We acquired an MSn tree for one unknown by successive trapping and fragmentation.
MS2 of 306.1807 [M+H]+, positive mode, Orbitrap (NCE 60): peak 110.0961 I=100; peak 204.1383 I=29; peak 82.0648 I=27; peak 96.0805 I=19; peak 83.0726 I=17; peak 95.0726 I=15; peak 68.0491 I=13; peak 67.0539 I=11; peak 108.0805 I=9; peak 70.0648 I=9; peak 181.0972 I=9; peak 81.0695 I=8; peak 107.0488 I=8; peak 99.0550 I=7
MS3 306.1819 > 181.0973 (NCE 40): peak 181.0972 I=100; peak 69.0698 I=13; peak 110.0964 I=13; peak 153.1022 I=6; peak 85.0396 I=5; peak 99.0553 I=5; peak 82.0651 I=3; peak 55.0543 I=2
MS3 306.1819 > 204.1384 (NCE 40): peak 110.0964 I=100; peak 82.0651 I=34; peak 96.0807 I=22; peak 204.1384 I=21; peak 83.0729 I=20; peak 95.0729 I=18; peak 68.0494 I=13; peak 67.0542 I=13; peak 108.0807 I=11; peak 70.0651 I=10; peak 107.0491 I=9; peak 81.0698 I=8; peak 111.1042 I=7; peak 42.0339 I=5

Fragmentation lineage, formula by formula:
C16H24N3O3+ -(C7H11NO)-> C9H13N2O2+
C16H24N3O3+ -(C3H6N2O2)-> C13H18NO+
{"formula": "C16H23N3O3", "smiles": "CNC(=O)NC(=O)CN1CCC(COc2ccccc2)CC1"}
